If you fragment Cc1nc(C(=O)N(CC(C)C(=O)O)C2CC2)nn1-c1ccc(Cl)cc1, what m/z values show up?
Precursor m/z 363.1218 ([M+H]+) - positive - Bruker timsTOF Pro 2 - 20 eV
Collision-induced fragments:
mz: [70.0664,98.0975,108.0817,126.0920,219.0444,220.0278,238.0384,249.0541,250.0747,259.0756,277.0860,289.0861,305.0808,345.1127,363.1231]
rel: [3,3,18,29,2,66,14,3,4,100,5,33,12,41,91]
ion: ["C4H8N+","C6H12N+","C7H10N+","C7H12NO+",null,"C10H7ClN3O+",null,"C11H10ClN4O+",null,"C13H12ClN4+","C13H14ClN4O+","C14H14ClN4O+","C14H14ClN4O2+","C17H18ClN4O2+","C17H20ClN4O3+"]
CCS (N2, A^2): 186.8
